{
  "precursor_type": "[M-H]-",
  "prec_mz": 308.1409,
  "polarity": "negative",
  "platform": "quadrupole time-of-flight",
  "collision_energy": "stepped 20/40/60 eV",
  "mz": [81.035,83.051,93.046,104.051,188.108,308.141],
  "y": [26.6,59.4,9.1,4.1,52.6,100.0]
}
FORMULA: C18H19N3O2
GROUPS: amide; lactam; benzene ring; pyridine
SMILES: O=C(Nc1ccncc1)C(c1ccccc1)N1CCCCC1=O
